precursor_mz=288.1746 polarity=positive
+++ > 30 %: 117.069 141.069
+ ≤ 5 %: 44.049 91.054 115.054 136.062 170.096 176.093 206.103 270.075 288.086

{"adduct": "[M+H]+", "candidate_formulas": "C21H21N (-0.3 ppm), C13H22F5N (+0.3 ppm), C11H19F2N7 (+1.1 ppm), C13H25N3O2S (+2.0 ppm), C18H22FNO (-4.2 ppm); 6 CHNOPSFCl formulas within 5 ppm", "formula": "C21H21N", "class": "Naphthalenes", "smiles": "CN(CC=Cc1ccccc1)Cc1cccc2ccccc12", "name": "Naftifine", "instrument": "Orbitrap ID-X", "collision_energy": "NCE 30%"}
